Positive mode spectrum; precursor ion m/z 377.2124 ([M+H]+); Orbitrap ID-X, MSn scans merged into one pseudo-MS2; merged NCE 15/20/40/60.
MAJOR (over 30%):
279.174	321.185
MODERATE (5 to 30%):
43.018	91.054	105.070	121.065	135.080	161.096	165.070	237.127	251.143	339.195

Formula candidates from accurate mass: C22H29FO4 (+0.4 ppm), C15H29FN6O2S (-1.5 ppm), C17H32F4O2S (-2.1 ppm), C17H33ClN4OS (-3.3 ppm), C25H28O3 (+3.4 ppm); 26 CHNOPSFCl formulas within 5 ppm. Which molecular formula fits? C22H29FO4. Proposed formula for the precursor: C22H30FO4+. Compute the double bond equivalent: 8. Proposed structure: CC(=O)C1(O)CCC2C3CC(C)C4=CC(=O)C=CC4(C)C3(F)C(O)CC21C. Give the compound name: fluorometholone.
